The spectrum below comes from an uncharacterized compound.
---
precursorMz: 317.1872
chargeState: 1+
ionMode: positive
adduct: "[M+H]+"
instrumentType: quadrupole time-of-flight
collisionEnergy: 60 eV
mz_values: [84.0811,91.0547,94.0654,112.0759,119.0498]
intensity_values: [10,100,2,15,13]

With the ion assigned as [M+H]+, the free molecule has mass 317.1872 - 1.0073 = 316.1799.
formula_candidates=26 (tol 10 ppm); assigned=C18H24N2O3; error=+3.9 ppm; rdbe=8
Consistent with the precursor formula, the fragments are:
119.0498 C8H7O+, loss of C10H18N2O2
112.0759 C6H10NO+, loss of C12H15NO2
91.0547 C7H7+, loss of C11H18N2O3; benzyl/tropylium
84.0811 C5H10N+, loss of C13H15NO3; tetrahydropyridinium (piperidine type)
Identified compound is N-(2,3-dihydro-1-benzofuran-3-yl)-1-(2-methylpropanoyl)piperidine-4-carboxamide; C18H24N2O3; CC(C)C(=O)N1CCC(C(=O)NC2COc3ccccc32)CC1
